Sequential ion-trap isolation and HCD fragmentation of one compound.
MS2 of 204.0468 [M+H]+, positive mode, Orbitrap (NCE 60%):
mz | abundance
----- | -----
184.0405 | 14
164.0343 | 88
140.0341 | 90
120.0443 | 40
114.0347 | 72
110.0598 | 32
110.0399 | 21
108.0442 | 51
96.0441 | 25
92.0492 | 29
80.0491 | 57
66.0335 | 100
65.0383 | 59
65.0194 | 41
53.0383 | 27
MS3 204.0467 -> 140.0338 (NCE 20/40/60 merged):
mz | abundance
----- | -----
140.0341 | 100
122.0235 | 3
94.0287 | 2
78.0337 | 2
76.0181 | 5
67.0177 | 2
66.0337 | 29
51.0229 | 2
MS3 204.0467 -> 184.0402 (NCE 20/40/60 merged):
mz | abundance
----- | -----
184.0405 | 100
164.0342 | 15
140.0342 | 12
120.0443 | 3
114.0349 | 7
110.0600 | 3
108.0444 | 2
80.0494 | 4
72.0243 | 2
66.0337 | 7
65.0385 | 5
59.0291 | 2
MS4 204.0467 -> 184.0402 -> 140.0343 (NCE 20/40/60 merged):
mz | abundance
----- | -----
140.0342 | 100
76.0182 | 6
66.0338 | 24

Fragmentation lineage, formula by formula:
C8H8F2NO3+ -(C2H2F2)-> C6H6NO3+
C8H8F2NO3+ -(FH)-> C8H7FNO3+ -(C2HF)-> C6H6NO3+
Formula: C8H7F2NO3
Smiles: O=C(O)c1ccn(CC(F)F)c(=O)c1
Name: 1-(2,2-difluoroethyl)-2-oxo-1,2-dihydropyridine-4-carboxylic acid
